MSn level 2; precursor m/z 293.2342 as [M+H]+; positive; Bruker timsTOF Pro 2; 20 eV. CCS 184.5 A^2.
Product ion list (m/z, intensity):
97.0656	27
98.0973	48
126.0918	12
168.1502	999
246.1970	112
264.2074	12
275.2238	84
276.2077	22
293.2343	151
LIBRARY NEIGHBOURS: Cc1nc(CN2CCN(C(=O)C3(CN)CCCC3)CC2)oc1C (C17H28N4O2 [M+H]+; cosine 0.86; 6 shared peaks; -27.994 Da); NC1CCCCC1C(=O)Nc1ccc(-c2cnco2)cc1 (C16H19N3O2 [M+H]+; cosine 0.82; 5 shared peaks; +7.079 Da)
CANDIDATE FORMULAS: C13H29FN4O2 (-1.8 ppm), C16H28N4O (+2.1 ppm), C14H33N2O2P (-3.6 ppm), C9H25FN10 (+7.4 ppm), C13H32N4OS (-9.4 ppm); 7 CHNOPSFCl formulas within 10 ppm
FORMULA: C16H28N4O
PRECURSOR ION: C16H29N4O+
RDBE: 5
SMILES: C1(CN)(C(=O)Nc2cnn(CCC(C)C)c2C)CCCC1
